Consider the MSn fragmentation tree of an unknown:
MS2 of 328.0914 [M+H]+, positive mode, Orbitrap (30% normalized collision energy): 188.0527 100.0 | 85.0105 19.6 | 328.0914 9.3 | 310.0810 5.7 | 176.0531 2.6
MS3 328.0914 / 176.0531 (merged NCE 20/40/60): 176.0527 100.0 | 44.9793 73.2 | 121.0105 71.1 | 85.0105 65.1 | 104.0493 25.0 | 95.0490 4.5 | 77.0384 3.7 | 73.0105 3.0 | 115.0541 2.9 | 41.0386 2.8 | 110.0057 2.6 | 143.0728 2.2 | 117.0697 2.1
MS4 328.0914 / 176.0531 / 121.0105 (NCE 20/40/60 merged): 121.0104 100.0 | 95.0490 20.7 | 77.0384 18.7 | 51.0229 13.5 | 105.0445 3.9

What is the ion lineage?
C17H15FN3OS+, minus C7H5FN2O gives C10H10NS+, minus C3H5N gives C7H5S+
- Formula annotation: C17H14FN3OS
- Any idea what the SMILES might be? c1(-c2nc(CCNC(=O)c3ccc(F)cn3)cs2)ccccc1
